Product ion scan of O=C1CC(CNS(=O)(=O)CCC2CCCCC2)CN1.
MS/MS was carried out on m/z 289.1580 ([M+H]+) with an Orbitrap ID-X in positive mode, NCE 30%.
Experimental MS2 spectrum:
msms = {55.054: 0.101, 69.070: 0.816, 83.086: 0.114, 98.060: 0.382, 111.117: 0.060, 115.087: 1.000, 161.038: 0.190, 289.158: 0.356}
